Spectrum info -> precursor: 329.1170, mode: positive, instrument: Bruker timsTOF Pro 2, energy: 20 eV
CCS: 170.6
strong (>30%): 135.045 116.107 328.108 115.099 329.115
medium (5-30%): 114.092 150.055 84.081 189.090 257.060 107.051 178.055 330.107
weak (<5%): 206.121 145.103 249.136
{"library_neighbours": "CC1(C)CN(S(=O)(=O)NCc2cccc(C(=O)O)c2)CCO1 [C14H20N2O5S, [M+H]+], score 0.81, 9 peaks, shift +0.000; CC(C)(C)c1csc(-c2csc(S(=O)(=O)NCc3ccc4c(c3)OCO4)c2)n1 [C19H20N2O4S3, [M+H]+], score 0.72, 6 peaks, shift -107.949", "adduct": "[M+H]+", "neutral_mass": "328.1093", "candidate_formulas": "C13H26FO2PS2 (+0.4 ppm), C10H16F4N6S (+1.2 ppm), C14H20N2O5S (+1.3 ppm), C16H18F2O5 (-7.6 ppm); 66 CHNOPSFCl formulas within 10 ppm", "formula": "C14H20N2O5S", "fragments": "328.108 C14H20N2O5S+; 135.045 C8H7O2+; 116.107 C6H14NO+", "rdbe": "6", "smiles": "CC1(C)CN(S(=O)(=O)NCc2ccc(C(=O)O)cc2)CCO1", "name": "4-({[(2,2-dimethylmorpholin-4-yl)sulfonyl]amino}methyl)benzoic acid"}
